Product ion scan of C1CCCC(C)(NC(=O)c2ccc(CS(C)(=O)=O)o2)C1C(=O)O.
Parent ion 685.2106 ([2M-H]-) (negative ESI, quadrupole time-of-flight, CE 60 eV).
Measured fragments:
high (above 30% of base peak) at m/z 342.102.
mid (5-30%) at m/z 182.082 / 262.108 / 78.985 / 159.012.
low (below 5%) at m/z 202.017 / 278.139.
Collision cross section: 267.6
